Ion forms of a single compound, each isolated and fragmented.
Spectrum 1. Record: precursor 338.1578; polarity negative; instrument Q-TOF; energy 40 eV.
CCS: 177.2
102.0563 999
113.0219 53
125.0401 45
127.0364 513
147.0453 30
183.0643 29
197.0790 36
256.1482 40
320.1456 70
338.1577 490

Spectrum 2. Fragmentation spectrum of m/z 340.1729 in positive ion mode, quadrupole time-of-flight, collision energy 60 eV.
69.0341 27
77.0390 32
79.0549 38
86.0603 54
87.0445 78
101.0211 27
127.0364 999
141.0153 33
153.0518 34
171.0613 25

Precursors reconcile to 339.1651 from 338.1578 as [M-H]-; 339.1656 from 340.1729 as [M+H]+.
FORMULA	C18H23F2NO3
FRAGMENTS	from the [M-H]- precursor, 320.1456 C18H20F2NO2-, 197.0790 C11H11F2O-, 127.0364 C7H5F2-, 113.0219 C6H3F2-, 102.0563 C4H8NO2-
SMILES	C1C2CCC(CC1(O)Cc1ccc(F)cc1F)N2CCCC(=O)O
